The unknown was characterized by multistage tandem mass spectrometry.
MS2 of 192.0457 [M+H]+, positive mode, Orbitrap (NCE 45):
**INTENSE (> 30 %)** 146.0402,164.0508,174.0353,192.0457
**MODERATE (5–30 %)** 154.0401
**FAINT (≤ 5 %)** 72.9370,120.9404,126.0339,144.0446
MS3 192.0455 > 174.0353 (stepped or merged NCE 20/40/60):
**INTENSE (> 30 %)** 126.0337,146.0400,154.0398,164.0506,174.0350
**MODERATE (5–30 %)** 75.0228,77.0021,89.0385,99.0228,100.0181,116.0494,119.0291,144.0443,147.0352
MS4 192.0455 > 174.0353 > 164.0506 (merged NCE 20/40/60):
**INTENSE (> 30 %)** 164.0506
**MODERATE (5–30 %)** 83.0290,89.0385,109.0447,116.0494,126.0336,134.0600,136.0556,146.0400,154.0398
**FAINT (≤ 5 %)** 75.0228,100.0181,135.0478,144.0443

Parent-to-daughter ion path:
C10H7FNO2+ -(H2O)-> C10H5FNO+
Formula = C10H6FNO2
Smiles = C(=O)(O)c1cc(F)cc2cccnc12
